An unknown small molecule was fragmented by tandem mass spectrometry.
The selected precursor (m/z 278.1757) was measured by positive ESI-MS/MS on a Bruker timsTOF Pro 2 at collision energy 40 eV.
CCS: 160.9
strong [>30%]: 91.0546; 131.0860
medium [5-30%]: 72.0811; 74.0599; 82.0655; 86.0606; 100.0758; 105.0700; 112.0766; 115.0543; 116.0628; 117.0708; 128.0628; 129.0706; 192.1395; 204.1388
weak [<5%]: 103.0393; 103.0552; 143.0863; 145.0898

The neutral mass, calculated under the [M+H]+ assumption, is 278.1757 - 1.0073 = 277.1684 Da.
Entry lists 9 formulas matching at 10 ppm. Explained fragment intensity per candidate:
C16H23NO3 +2.3 ppm, 100%
C11H24ClN5O +5.4 ppm, 17%
C10H24N5O2P +6.0 ppm, 30%
C14H20FN5 -6.7 ppm, 94%
C9H20FN7O2 +7.8 ppm, 66%
Anyone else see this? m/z 112.0766 fits C6H10NO+ from C16H23NO3 but nothing from C14H20FN5.
Taking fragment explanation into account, C16H23NO3 ranks highest (+2.3 ppm; RDBE 6).
With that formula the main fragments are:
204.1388 C13H18NO+, loss of C3H6O2 (methyl acetate or propionic acid)
192.1395 C12H18NO+, loss of C4H6O2
131.0860 C10H11+, loss of C6H13NO3
129.0706 C10H9+, loss of C6H15NO3
128.0628 C10H8+, loss of C6H16NO3
116.0628 C9H8+, loss of C7H16NO3
105.0700 C8H9+, loss of C8H15NO3
91.0546 C7H7+, loss of C9H17NO3; benzyl/tropylium
86.0606 C4H8NO+, loss of C12H16O2
Substructures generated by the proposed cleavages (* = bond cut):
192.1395 *N1CCOC(CCc2ccccc2)C1
131.0860 *CC(*)CCc1ccccc1
129.0706 *CC(*)CCc1ccccc1
116.0628 *C(*)CCc1ccccc1
ID: CCOCC(=O)N1CCOC(CCc2ccccc2)C1  FORMULA: C16H23NO3
